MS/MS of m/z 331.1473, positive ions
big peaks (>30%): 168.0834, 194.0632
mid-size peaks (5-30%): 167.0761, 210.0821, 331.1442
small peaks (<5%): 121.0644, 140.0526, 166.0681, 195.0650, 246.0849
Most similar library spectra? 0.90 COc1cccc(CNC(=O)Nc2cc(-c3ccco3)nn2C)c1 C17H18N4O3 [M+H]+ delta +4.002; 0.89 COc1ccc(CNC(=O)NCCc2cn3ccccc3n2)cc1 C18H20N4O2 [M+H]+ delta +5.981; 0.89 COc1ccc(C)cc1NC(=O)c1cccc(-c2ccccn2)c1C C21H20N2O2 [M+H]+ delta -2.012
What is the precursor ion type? [M+H]+
Identify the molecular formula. C18H22N2O2S
Which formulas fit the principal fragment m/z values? 194.0632 C10H12NOS+, 168.0834 C9H14NS+, 167.0761 C9H13NS+
DBE: 9
Q: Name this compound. 7-ETHYL-N-[(3-METHOXYPHENYL)METHYL]-4H,5H,6H,7H-THIENO[2,3-B]PYRIDINE-2-CARBOXAMIDE
Predicted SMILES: CCN1CCCc2cc(C(=O)NCc3cccc(OC)c3)sc21
Instrument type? Orbitrap ID-X
Which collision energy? 30% (normalized)
